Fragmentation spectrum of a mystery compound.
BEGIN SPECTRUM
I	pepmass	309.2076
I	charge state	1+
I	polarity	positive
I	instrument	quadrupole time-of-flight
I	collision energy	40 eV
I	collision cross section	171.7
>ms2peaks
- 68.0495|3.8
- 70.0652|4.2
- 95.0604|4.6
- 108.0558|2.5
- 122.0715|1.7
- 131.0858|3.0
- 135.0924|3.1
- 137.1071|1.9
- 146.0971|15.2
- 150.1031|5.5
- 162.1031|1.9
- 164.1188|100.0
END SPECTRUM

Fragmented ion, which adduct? [M+H]+. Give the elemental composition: C19H24N4. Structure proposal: Cc1ccc2c(c1)CCC2NCc1cnc(N2CCCC2)nc1.
